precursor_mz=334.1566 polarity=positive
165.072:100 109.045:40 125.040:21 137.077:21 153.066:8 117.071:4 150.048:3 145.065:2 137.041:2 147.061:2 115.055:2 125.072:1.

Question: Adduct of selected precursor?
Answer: [M+H]+
Question: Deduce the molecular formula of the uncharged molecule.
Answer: C17H20FN3O3
Question: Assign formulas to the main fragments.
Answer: 165.072 C10H10FO+; 125.040 C7H6FO+; 109.045 C7H6F+
Question: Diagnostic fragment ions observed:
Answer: 109.045 = fluorobenzyl
Question: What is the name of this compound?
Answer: N-(8-fluoro-2,3,4,5-tetrahydro-1-benzoxepin-5-yl)-4-(3-methyl-1,2,4-oxadiazol-5-yl)butanamide
Question: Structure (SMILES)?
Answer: N(C(=O)CCCc1nc(C)no1)C1CCCOc2cc(F)ccc21
Question: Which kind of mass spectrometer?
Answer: Bruker timsTOF Pro 2
Question: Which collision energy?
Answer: 40 eV
Question: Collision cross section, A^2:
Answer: 179.3
